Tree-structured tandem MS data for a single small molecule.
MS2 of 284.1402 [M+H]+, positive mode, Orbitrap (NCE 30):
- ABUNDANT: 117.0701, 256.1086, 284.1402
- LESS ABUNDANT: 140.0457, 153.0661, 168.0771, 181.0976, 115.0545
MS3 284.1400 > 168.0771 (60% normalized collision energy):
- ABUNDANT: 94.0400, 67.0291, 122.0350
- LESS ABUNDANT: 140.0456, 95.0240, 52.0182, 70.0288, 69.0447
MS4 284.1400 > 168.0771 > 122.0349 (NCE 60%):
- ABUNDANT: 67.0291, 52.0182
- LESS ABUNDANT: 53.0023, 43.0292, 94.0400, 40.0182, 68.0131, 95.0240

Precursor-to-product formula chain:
C16H18N3O2+ -(C9H8)-> C7H10N3O2+ -(C2H6O)-> C5H4N3O+
formula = C16H17N3O2
smiles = CCOC(=O)c1cnc(NC2(c3ccccc3)CC2)nc1
